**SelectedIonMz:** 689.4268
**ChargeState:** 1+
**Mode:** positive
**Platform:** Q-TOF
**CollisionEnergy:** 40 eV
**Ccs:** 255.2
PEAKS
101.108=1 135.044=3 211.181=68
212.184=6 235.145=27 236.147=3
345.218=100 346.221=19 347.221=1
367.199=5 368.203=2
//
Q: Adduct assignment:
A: [2M+H]+
Q: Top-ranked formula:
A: C20H28N2O3
Q: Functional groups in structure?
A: amide, phenol, benzene ring
Q: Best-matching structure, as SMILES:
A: Cc1ccc(O)c(C(=O)N2CCCN(C(=O)CC3CCCC3)CC2)c1
